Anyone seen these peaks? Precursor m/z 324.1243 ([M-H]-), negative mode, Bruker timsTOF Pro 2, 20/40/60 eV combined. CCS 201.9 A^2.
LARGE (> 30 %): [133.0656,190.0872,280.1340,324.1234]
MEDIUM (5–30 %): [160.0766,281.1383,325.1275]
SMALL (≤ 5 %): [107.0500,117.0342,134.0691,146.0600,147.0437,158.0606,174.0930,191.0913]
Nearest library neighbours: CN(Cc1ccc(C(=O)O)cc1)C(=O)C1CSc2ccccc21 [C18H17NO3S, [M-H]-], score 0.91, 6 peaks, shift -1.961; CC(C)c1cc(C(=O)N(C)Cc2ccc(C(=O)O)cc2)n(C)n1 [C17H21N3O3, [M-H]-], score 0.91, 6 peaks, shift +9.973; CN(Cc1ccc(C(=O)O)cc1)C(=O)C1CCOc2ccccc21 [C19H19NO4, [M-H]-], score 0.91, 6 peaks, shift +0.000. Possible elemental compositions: C19H19NO4 (+0.5 ppm), C12H19N7O2S (-1.6 ppm), C12H25ClN3O3P (-1.9 ppm), C9H20FN7O3S (-5.1 ppm); 46 CHNOPSFCl formulas within 10 ppm. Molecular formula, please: C19H19NO4. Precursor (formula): C19H18NO4-. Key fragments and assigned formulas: 280.1340 C18H18NO2-, 190.0872 C11H12NO2-, 133.0656 C9H9O-. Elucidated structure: CN(Cc1ccc(C(=O)O)cc1)C(=O)C1COc2ccccc2C1.
